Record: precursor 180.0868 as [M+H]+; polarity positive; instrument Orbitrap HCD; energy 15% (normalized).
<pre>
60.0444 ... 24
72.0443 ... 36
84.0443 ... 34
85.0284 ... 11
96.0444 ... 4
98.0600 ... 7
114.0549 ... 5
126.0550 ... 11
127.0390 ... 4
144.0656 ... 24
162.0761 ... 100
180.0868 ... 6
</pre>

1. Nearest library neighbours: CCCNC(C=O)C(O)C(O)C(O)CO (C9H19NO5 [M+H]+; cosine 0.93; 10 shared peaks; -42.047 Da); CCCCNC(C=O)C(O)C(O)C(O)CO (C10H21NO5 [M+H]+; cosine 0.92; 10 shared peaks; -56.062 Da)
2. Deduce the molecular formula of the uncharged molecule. C6H13NO5
3. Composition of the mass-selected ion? C6H14NO5+
4. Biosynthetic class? Carbohydrates / Aminosugars and aminoglycosides / Aminosugars
5. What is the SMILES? C(=O)C(N)C(O)C(O)C(O)CO
6. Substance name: (2R,3R,4S,5R)-2-amino-3,4,5,6-tetrahydroxyhexanal
